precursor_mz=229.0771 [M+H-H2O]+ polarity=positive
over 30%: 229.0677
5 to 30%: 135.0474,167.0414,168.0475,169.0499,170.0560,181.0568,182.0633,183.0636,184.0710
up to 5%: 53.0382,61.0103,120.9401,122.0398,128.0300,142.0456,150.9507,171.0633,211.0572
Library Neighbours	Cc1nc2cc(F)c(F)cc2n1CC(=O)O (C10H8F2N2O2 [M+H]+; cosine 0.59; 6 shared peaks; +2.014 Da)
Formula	C13H11FN2O2
Precursor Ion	C13H10FN2O+
Groups	carboxylic acid; benzene ring; pyrazole; aryl fluoride
Smiles	O=C(O)c1nn(-c2ccccc2F)c2c1CCC2
Instrument	Orbitrap ID-X
Collision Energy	NCE 20/45 merged
